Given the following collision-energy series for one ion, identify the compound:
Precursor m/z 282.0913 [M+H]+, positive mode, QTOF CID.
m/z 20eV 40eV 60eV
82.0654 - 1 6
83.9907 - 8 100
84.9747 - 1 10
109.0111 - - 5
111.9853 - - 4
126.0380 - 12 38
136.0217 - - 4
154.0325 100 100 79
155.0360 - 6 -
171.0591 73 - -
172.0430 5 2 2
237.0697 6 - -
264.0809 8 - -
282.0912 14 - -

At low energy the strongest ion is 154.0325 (C7H8NOS+), but at high energy 83.9907 (C3H2NS+) outgrows it.
{"fragments": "171.0591 C7H11N2OS+, 154.0325 C7H8NOS+, 126.0380 C6H8NS+, 83.9907 C3H2NS+", "formula": "C12H15N3O3S", "smiles": "CC(C)c1nc(C(=O)NC2CCC(=O)NC2=O)cs1", "name": "N-(2,6-dioxopiperidin-3-yl)-2-(propan-2-yl)-1,3-thiazole-4-carboxamide"}
